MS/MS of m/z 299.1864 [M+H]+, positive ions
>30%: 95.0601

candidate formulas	C17H30S2 (+0.8 ppm), C17H22N4O (-0.8 ppm), C9H26N6O3S (+1.4 ppm), C9H24ClFN8 (-1.8 ppm), C14H23FN4O2 (-4.6 ppm); 10 CHNOPSFCl formulas within 5 ppm
formula	C17H22N4O
rdbe	9
smiles	Cn1nccc1CN1CCN(C(=O)Cc2ccccc2)CC1
instrument	Orbitrap ID-X
collision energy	30% (normalized)
